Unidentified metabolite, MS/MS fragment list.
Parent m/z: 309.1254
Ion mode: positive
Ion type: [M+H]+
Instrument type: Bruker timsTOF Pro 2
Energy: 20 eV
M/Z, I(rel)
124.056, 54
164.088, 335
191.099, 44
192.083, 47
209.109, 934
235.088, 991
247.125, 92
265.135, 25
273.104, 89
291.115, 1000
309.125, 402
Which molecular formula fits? C15H17FN2O4
SMILES: CC(C(=O)O)C(=O)NC1CCCN(c2ccccc2F)C1=O
